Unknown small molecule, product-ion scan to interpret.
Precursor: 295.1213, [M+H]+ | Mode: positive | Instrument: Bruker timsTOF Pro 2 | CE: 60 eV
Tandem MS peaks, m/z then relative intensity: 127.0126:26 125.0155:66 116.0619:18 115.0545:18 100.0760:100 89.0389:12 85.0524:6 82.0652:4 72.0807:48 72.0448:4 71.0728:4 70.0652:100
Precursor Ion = C15H20ClN2O2+
Diagnostic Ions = 125.0155 = chlorobenzyl; 100.0760 = methylene-morpholinium
Formula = C15H19ClN2O2
Smiles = CN1CCOC(C(=O)N2CC(c3ccc(Cl)cc3)C2)C1
